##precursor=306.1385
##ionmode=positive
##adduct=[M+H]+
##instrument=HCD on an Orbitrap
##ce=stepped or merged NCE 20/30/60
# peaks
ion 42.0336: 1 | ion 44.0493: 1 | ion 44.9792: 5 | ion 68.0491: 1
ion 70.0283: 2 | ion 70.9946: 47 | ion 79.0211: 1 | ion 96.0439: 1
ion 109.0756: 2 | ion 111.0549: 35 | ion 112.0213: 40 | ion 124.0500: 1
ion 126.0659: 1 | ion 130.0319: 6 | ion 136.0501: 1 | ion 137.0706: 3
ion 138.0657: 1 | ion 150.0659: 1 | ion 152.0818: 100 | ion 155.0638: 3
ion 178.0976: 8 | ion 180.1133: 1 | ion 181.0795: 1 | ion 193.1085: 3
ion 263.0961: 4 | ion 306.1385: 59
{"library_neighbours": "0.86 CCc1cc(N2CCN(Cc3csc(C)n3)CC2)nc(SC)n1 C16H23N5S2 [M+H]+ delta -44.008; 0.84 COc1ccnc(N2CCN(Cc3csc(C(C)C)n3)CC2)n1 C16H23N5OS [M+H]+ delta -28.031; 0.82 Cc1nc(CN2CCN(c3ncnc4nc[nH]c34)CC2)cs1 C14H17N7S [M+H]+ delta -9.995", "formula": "C14H19N5OS", "precursor_ion": "C14H20N5OS+", "fragments": "152.0818 C7H10N3O+; 112.0213 C5H6NS+; 111.0549 C5H7N2O+", "smiles": "COc1cc(N2CCN(Cc3csc(C)n3)CC2)ncn1"}
